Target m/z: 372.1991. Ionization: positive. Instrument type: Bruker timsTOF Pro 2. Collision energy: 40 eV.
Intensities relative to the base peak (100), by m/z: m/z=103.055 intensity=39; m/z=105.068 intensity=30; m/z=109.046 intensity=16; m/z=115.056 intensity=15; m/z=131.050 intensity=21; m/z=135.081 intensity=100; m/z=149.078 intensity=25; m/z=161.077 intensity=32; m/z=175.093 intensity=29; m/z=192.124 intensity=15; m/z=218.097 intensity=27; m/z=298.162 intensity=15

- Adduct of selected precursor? [M+H]+
- Monoisotopic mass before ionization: 371.1897
- Calculated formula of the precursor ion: C22H27FNO3+
- What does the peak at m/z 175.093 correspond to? C12H12F+
- Which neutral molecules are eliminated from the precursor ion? C3H6O2 (C3H6O2 (methyl acetate or propionic acid)) to 298.162
- MolecularFormula: C22H26FNO3
- DBE: 10
- Which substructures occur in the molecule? amide, alcohol, methoxy, benzene ring, piperidine, aryl fluoride
- Record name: 1-{4-[(3-fluorophenyl)methyl]-4-hydroxypiperidin-1-yl}-2-methoxy-3-phenylpropan-1-one
- Elucidated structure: COC(Cc1ccccc1)C(=O)N1CCC(O)(Cc2cccc(F)c2)CC1
